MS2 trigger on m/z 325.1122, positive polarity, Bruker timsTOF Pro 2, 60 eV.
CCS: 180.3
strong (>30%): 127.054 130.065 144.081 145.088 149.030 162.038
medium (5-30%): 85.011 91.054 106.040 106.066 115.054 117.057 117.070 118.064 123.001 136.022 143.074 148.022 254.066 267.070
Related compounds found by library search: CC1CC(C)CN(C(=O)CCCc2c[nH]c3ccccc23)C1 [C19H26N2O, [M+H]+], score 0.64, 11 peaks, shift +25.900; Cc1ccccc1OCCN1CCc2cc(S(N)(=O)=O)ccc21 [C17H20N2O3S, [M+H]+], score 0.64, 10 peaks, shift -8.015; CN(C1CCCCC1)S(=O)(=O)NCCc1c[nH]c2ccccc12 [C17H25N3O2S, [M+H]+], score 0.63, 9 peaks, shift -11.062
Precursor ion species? [M+H]+
What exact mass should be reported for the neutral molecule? 324.1045
Assigned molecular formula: C17H16N4OS
Structure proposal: CCc1sc(-c2cnccn2)nc1-c1ccc(NC(C)=O)cc1
